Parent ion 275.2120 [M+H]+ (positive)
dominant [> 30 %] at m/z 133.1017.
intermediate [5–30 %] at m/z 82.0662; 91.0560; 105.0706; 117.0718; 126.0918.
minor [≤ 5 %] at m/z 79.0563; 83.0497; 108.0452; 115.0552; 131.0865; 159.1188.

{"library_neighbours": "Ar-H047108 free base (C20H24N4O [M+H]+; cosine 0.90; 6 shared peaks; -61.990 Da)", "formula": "C17H26N2O", "diagnostic_ions": "91.0560 = benzyl/tropylium", "groups": "amide, secondary amine, benzene ring, piperidine", "smiles": "Cc1cc(C)c(CNC(=O)CC2CCNCC2)c(C)c1", "instrument": "Bruker timsTOF Pro 2", "collision_energy": "40 eV", "ccs": "173.1"}
